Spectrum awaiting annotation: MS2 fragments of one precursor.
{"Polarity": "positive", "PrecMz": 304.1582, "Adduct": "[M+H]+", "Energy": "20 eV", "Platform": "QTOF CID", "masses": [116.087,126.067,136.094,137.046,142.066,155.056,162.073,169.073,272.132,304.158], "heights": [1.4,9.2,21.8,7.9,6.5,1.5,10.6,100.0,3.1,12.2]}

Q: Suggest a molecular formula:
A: C12H19F2N5O2
Q: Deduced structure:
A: C(NC(=O)N1CCC(F)(F)CC1C)c1nnc(COC)[nH]1
